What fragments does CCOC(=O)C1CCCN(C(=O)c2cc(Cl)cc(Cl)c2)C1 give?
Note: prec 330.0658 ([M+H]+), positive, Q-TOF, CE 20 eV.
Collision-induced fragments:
Mass        norm. int.  ion
284.024     1.000       C13H12Cl2NO2+
172.956     0.457       C7H3Cl2O+
330.067     0.367       C15H18Cl2NO3+
256.030     0.330       C12H12Cl2NO+
